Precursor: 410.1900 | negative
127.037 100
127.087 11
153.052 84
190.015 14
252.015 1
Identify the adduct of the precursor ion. [M+HCOO]-
Exact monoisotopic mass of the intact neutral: 365.1915
Identify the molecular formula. C19H25F2N3O2
Looking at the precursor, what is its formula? C20H26F2N3O4-
Groups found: lactam; urea; benzene ring; piperidine; aryl fluoride
Can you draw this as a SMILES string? CC1(CNC(=O)N2CCC(Cc3cc(F)cc(F)c3)CC2)CCC(=O)N1
MS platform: Bruker timsTOF Pro 2
Energy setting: 60 eV
Collision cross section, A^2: 196.0
